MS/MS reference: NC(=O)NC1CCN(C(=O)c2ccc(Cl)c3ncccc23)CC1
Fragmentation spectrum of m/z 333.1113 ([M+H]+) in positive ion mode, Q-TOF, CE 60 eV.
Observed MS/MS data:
(75.0230, 2)
(77.0384, 5)
(101.0390, 16)
(126.0348, 4)
(127.0423, 9)
(128.0500, 78)
(156.0451, 7)
(162.0111, 22)
(163.0190, 43)
(164.0266, 63)
(165.0204, 26)
(190.0056, 2)
(192.0217, 100)
CCS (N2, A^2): 173.7
